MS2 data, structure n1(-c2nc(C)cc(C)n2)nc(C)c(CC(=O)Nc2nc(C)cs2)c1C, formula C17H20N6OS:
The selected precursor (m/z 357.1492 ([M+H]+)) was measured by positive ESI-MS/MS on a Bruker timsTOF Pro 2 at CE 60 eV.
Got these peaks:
peak 93.0473 68
peak 107.0605 478 "C6H7N2+"
peak 115.0326 110 "C4H7N2S+"
peak 124.0872 82 "C6H10N3+"
peak 132.0720 87
peak 133.0765 107
peak 134.0730 140
peak 146.0828 70
peak 147.0899 110
peak 148.0880 78
peak 158.0721 81
peak 172.0928 199
peak 173.0970 111
peak 174.1031 1000
peak 188.1187 241
peak 198.1032 174 "C12H12N3+"
peak 199.0989 184 "C11H11N4+"
peak 200.1047 123
peak 215.1295 483 "C12H15N4+"
peak 243.1241 191 "C13H15N4O+"
CCS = 192.2
